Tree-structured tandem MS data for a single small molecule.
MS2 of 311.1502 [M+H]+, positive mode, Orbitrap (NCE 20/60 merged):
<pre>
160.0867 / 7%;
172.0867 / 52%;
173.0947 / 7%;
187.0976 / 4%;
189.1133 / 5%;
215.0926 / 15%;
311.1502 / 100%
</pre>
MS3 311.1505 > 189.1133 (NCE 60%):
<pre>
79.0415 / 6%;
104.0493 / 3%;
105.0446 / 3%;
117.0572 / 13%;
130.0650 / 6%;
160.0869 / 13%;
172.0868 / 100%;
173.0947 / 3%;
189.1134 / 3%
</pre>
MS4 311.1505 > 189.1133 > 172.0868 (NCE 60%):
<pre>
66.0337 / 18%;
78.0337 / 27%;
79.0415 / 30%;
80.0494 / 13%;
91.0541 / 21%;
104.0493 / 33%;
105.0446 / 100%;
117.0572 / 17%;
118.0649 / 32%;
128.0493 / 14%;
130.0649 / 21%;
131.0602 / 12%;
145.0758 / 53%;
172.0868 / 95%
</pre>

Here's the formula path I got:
C17H19N4O2+ -(C7H6O2)-> C10H13N4+ -(H3N)-> C10H10N3+
formula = C17H18N4O2
smiles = Cc1cc(C(=O)NCc2cc(-c3ccncc3)nn2C)c(C)o1
